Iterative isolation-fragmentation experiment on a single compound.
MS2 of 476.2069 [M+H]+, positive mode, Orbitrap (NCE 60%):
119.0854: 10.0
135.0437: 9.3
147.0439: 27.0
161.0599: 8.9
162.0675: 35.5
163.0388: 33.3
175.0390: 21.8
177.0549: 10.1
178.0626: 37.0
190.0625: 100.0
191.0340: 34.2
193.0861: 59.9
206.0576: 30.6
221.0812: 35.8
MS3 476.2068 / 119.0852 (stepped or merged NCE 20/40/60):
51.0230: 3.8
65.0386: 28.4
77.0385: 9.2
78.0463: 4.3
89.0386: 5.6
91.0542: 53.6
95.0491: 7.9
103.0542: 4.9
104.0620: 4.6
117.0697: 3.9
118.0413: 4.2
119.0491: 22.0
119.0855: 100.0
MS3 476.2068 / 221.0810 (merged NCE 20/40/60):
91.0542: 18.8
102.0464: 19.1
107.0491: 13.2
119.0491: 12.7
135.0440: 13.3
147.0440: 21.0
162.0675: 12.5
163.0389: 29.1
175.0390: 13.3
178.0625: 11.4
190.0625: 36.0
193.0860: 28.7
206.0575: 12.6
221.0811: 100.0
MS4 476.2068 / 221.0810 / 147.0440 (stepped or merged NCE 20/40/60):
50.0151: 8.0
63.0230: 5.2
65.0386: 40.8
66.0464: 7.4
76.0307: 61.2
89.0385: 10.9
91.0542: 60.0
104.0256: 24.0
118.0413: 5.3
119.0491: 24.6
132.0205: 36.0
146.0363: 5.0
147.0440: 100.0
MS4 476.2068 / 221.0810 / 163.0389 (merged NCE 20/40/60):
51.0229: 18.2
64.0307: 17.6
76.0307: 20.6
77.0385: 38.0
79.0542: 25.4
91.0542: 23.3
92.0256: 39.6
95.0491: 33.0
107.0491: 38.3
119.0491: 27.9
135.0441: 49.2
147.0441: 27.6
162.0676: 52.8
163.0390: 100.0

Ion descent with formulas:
C28H30NO6+, minus C19H19NO6 gives C9H11+
C28H30NO6+, minus C16H17NO2 gives C12H13O4+, minus C3H6O2 gives C9H7O2+
C28H30NO6+, minus C16H17NO2 gives C12H13O4+, minus C3H6O gives C9H7O3+
Which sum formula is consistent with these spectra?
C28H29NO6
Exam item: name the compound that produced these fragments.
STAT3-IN-1
Top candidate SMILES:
COc1cc(C=Cc2ccc(NC(=O)C=Cc3cc(OC)c(OC)c(OC)c3)cc2)cc(OC)c1
